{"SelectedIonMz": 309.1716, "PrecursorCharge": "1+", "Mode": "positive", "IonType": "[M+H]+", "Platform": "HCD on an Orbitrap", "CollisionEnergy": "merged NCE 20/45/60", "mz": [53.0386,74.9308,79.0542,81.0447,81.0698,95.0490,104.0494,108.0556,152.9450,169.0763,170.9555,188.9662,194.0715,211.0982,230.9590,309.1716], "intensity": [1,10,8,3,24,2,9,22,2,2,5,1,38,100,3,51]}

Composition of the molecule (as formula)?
C18H20N4O
Inferred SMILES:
OC1CCC(Nc2nc(-c3ccccc3)nc3[nH]ccc23)CC1
Known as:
Derenofylline
